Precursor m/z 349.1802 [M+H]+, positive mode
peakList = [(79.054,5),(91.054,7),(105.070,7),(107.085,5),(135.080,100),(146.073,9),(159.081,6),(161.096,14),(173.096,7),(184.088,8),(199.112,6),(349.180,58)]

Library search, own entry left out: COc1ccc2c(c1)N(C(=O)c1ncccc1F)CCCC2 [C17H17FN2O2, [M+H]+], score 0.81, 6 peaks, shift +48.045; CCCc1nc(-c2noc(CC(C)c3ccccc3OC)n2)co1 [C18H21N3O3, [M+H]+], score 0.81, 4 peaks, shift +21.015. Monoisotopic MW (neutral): 348.1725. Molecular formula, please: C23H24O3. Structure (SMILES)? Cc1cc(C=C2CCC(=Cc3cc(C)c(O)c(C)c3)C2=O)cc(C)c1O. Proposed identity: Pentagamavunon-1. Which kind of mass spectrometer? Orbitrap ID-X. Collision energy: merged NCE 20/45/60.
